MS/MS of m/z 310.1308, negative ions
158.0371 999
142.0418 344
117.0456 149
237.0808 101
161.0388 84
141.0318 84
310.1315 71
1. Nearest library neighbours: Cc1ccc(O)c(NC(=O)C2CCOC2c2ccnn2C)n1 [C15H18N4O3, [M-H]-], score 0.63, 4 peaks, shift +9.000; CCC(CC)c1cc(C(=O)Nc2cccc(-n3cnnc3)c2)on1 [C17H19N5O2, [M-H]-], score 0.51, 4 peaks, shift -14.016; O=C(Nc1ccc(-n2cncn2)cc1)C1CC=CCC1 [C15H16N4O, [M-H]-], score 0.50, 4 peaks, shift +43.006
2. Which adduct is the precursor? [M-H]-
3. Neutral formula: C16H17N5O2
4. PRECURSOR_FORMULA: C16H16N5O2-
5. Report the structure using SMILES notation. c1nc2cc(-c3nc(C4CN5CCCC5CO4)no3)ccc2[nH]1
6. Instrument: Bruker timsTOF Pro 2
7. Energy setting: 40 eV
8. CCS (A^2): 206.8
